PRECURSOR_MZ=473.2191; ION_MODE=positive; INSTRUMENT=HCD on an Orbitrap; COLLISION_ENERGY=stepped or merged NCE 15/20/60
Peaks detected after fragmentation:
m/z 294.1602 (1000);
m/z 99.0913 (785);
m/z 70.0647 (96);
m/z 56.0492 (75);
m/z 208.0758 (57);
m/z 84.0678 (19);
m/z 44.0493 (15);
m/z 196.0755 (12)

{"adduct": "[M+H]+", "formula": "C27H28N4O4", "groups": "methoxy; tertiary amine; urea; benzene ring; piperazine", "smiles": "COc1ccc(NC(=O)N2CCN(Cc3nc4cc(-c5ccccc5)ccc4o3)CC2)c(OC)c1"}
